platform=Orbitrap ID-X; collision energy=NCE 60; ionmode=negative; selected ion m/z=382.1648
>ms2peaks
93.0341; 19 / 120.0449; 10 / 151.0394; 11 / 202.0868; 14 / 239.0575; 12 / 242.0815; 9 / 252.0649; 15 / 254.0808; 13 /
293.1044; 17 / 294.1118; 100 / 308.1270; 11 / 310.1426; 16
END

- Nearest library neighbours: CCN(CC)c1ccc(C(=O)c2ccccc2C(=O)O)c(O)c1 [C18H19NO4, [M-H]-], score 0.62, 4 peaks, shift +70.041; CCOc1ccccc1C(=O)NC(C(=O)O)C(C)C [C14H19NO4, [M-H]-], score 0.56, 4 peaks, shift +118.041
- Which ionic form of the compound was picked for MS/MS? [M-H]-
- Anyone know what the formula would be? C22H25NO5
- Peak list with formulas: 294.1118 C18H16NO3-, 293.1044 C18H15NO3-, 93.0341 C6H5O-
- Annotated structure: O(C)c1ccc(C2(O)c3c(ccc(CC=C(C)C)c3O)NC(=O)C2OC)cc1
- Can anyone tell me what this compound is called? peniprequinolone
